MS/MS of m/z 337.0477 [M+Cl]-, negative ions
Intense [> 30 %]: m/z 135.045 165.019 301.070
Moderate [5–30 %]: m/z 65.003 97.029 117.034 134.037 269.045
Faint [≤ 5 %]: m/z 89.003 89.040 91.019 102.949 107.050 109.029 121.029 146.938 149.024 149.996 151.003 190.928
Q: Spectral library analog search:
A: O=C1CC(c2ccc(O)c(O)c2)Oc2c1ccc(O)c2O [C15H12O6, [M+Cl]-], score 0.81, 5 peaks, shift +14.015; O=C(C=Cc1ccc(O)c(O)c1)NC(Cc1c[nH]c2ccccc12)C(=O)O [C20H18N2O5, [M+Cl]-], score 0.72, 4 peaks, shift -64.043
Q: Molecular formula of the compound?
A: C16H14O6
Q: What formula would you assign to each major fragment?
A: 301.070 C16H13O6-; 269.045 C15H9O5-; 165.019 C8H5O4-; 135.045 C8H7O2-; 134.037 C8H6O2-
Q: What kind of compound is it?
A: Phenylpropanoids and polyketides > Flavonoids > O-methylated flavonoids
Q: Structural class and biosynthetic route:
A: Shikimates and Phenylpropanoids; Flavonoids; Flavanones
Q: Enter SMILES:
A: COc1cc(O)c2c(c1)OC(c1cc(O)cc(O)c1)CC2=O
Q: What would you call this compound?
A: Blumeatin
Q: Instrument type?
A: Orbitrap ID-X, MSn scans merged into one pseudo-MS2
Q: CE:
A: stepped or merged NCE 15/20/40/60
